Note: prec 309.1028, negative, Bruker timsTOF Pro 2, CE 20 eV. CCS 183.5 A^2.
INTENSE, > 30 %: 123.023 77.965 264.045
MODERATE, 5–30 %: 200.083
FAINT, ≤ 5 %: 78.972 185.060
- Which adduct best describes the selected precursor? [M-H]-
- Possible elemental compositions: C13H18N4O3S (+0.4 ppm), C13H15F5N2O (-1.2 ppm), C13H16ClFN6 (-2.7 ppm), C9H17F2N6O2P (-5.8 ppm); 45 CHNOPSFCl formulas within 10 ppm
- Predicted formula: C13H18N4O3S
- Key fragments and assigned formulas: 264.045 C11H10N3O3S-, 123.023 C2H7N2O2S-, 77.965 NO2S-
- Double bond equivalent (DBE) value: 7
- Inferred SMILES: c1(-c2ccc(OC)cc2)c[nH]c(CNS(=O)(=O)N(C)C)n1
- Which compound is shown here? ({[4-(4-methoxyphenyl)-1H-imidazol-2-yl]methyl}sulfamoyl)dimethylamine
